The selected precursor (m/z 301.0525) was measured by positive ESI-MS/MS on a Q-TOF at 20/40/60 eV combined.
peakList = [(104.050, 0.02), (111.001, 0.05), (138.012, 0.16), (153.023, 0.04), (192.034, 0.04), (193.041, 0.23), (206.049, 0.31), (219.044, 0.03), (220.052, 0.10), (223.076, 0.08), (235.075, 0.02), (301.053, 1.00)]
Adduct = [M+H]+
Neutral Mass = 300.0448
Formula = C11H13ClN4O2S
Smiles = CS(=O)(=O)NCCc1nc(-c2ccc(Cl)cc2)n[nH]1
